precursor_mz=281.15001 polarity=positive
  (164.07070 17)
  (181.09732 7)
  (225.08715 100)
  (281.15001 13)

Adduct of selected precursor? [M+H]+. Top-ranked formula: C14H20N2O4. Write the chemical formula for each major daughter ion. 225.08715 C10H13N2O4+, 181.09732 C9H13N2O2+, 164.07070 C9H10NO2+. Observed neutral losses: C4H8 (butene) to 225.08715; C5H8O2 (a Boc group, as isobutene + CO2) to 181.09732. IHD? 6. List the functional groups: carboxylic acid, carbamate, pyridine. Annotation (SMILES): Cc1cc(CC(NC(=O)OC(C)(C)C)C(=O)O)ccn1. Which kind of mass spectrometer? Orbitrap ID-X. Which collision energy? NCE 20%.
